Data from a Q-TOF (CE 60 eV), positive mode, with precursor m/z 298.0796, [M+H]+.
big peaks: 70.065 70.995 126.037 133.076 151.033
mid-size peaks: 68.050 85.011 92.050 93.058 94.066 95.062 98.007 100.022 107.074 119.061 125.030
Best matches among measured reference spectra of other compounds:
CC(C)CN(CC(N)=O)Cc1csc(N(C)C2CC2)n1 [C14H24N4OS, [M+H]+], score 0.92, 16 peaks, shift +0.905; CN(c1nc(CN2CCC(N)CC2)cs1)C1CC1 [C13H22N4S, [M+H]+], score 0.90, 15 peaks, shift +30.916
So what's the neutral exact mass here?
297.0718
What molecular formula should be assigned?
C11H15N5OS2
Which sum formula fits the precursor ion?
C11H16N5OS2+
Product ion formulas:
151.033 C7H7N2S+; 125.030 C6H7NS+; 100.022 C4H6NS+; 98.007 C4H4NS+; 70.065 C4H8N+; 68.050 C4H6N+
Unsaturation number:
7
In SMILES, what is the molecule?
CN(c1nc(CSc2n[nH]c(=O)n2C)cs1)C1CC1
